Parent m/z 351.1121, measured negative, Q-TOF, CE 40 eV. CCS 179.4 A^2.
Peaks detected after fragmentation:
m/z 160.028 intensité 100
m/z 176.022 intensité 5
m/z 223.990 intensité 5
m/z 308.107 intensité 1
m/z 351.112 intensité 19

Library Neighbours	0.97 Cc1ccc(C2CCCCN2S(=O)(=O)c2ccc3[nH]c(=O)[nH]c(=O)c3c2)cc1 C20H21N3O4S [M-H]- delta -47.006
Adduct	[M-H]-
Neutral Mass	352.1205
Candidate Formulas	C14H24O8S (+0.5 ppm), C15H20N4O4S (-3.3 ppm), C11H16N10O2S (+4.4 ppm), C13H17ClN8O2 (+8.7 ppm); 87 CHNOPSFCl formulas within 10 ppm
Formula	C15H20N4O4S
Fragments	160.028 C8H4N2O2-
Smiles	N1(S(=O)(=O)c2ccc3[nH]c(=O)[nH]c(=O)c3c2)CCCC(C)C1CN
